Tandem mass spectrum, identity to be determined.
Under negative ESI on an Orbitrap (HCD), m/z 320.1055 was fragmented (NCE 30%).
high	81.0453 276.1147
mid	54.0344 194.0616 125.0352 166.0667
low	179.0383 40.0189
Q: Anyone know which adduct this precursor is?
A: [M-H]-
Q: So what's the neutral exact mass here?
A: 321.1125
Q: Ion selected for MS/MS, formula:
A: C15H15FN3O4-
Q: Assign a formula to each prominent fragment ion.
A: 276.1147 C14H15FN3O2-; 81.0453 C4H5N2-; 54.0344 C3H4N-
Q: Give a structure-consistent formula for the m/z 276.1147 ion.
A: C14H15FN3O2-
Q: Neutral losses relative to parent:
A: CO2 (carbon dioxide) to 276.1147
Q: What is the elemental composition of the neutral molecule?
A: C15H16FN3O4
Q: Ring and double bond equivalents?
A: 9
Q: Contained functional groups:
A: carboxylic acid; amide; methoxy; benzene ring; pyrazole; aryl fluoride
Q: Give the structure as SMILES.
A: n1cc(C(=O)O)c(C(=O)NC(C)c2ccc(OC)c(F)c2)n1C
